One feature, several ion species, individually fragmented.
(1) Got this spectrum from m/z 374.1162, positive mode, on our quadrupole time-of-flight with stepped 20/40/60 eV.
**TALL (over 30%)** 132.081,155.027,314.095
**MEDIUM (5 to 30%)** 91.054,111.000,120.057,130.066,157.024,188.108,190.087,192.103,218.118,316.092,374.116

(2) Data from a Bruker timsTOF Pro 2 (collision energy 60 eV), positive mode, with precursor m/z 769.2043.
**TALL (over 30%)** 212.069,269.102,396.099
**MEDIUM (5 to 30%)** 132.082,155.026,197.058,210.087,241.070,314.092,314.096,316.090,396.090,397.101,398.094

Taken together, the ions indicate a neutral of 373.1089 from 374.1162 as [M+H]+; 373.1075 from 769.2043 as [2M+Na]+.
{"formula": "C20H20ClNO4", "fragments": "from the [M+H]+ precursor, 314.095 C18H17ClNO2+, 218.118 C13H16NO2+, 155.027 C8H8ClO+, 132.081 C9H10N+, 91.054 C7H7+", "smiles": "COC(=O)C1c2ccccc2CCN1C(=O)C(C)Oc1ccccc1Cl"}
